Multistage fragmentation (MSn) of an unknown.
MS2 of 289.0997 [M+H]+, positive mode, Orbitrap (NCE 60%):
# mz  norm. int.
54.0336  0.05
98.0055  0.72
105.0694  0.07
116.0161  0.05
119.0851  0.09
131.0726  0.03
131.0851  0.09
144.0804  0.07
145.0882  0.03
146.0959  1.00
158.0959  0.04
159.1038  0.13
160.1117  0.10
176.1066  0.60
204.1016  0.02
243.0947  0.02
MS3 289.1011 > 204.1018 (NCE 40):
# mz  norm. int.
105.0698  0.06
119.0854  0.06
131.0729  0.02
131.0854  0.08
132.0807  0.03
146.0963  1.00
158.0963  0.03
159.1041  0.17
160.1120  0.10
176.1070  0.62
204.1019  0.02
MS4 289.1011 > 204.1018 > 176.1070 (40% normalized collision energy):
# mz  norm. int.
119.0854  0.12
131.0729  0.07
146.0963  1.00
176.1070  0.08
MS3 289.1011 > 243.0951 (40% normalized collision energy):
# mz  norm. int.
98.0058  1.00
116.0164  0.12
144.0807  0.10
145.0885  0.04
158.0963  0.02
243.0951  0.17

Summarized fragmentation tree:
C15H17N2O2S+ -(C3H3NS)-> C12H14NO2+ -(CO)-> C11H14NO+
C15H17N2O2S+ -(CH2O2)-> C14H15N2S+
FORMULA	C15H16N2O2S
SMILES	Cc1cccc2c1CCN(Cc1nccs1)C2C(=O)O
